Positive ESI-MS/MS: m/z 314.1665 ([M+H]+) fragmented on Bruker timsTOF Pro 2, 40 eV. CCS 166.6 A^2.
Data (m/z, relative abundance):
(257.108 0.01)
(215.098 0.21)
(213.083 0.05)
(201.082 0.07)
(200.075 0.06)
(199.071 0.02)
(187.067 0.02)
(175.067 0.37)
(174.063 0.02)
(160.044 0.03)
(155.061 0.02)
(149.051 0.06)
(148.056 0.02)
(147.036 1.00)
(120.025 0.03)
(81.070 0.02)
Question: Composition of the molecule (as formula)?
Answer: C18H20FN3O
Question: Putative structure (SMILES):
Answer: N#Cc1cc(F)ccc1N1CCC2C(CCC(=O)N2C2CC2)C1
Question: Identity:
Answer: 2-(1-cyclopropyl-2-oxo-decahydro-1,6-naphthyridin-6-yl)-5-fluorobenzonitrile
